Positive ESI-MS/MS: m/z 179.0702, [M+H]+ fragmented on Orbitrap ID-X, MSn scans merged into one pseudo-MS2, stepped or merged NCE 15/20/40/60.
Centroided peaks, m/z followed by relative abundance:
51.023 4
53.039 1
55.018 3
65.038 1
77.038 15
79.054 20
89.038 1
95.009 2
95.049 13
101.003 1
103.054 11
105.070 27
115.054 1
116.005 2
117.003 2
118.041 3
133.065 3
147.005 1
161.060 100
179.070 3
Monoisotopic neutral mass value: 178.0630. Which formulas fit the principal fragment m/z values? 161.060 C10H9O2+; 105.070 C8H9+; 79.054 C6H7+. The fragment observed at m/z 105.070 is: C8H9+. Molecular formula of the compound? C10H10O3. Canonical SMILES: OC(=O)c1cc(C)cc2c1OCC2.
